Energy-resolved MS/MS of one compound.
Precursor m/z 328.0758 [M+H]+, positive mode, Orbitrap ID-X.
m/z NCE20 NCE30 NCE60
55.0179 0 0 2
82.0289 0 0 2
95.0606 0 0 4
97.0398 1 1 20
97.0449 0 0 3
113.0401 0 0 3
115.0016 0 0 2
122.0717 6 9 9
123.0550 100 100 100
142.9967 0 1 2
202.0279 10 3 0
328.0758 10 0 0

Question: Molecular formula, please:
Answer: C13H14FN3O4S
Question: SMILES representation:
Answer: c1ccc(=O)n(CCNS(=O)(=O)c2cc(F)ccc2OC)n1
